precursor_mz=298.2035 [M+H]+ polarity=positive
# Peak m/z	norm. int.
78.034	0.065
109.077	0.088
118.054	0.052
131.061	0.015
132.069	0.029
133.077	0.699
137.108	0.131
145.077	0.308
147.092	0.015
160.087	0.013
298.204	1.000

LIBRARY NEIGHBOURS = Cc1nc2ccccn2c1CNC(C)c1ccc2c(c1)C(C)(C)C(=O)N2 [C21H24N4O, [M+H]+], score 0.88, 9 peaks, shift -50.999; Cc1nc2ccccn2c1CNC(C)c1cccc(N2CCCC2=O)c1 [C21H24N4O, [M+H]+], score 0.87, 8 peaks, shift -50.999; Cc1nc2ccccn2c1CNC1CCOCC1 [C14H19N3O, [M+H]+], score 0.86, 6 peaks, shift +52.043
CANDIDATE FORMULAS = C17H23N5 (+3.0 ppm), C16H28ClN3 (-3.2 ppm), C9H27N7O2S (+5.1 ppm), C16H27NO4 (+7.5 ppm); 11 CHNOPSFCl formulas within 10 ppm
FORMULA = C17H23N5
PRECURSOR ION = C17H24N5+
FRAGMENTS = 145.077 C9H9N2+; 137.108 C8H13N2+; 133.077 C8H9N2+; 109.077 C6H9N2+; 78.034 C5H4N+
GROUPS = secondary amine; pyridine; imidazole; pyrazole
SMILES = n1c(C)c(CNCc2c(C)nn(CC)c2C)n2ccccc12
INSTRUMENT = Bruker timsTOF Pro 2
COLLISION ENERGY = 20/40/60 eV combined
CCS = 169.9
